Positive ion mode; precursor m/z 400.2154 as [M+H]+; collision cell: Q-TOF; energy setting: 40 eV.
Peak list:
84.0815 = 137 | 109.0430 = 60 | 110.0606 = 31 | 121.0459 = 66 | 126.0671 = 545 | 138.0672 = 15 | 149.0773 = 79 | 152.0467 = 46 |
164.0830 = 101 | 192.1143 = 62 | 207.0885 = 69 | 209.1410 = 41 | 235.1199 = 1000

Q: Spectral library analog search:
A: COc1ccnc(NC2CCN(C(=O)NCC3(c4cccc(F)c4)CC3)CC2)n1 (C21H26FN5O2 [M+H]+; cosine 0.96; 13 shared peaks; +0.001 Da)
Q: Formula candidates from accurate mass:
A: C23H30ClN3O (+1.0 ppm), C21H26FN5O2 (+2.7 ppm), C17H37NO5S2 (-8.0 ppm), C13H25F4N9O (-9.3 ppm); 61 CHNOPSFCl formulas within 10 ppm
Q: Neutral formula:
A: C21H26FN5O2
Q: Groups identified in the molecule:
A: methoxy, urea, benzene ring, piperidine, pyrimidine, aryl fluoride
Q: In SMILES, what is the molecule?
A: COc1ccnc(NC2CCN(C(=O)NCC3(c4ccc(F)cc4)CC3)CC2)n1
